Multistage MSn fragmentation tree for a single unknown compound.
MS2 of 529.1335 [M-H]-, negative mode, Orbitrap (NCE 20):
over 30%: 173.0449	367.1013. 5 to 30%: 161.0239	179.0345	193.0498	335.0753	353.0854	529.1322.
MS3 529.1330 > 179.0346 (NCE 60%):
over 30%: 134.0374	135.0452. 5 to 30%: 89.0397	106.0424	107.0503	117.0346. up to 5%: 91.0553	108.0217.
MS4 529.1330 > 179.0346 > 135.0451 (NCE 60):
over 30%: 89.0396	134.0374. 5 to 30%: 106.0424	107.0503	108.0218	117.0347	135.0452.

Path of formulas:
C26H25O12- -(C17H18O8)-> C9H7O4- -(CO2)-> C8H7O2-
formula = C26H26O12
smiles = COc1ccc(C=CC(=O)OC2C(O)CC(O)(C(=O)O)CC2OC(=O)C=Cc2ccc(O)c(O)c2)cc1O
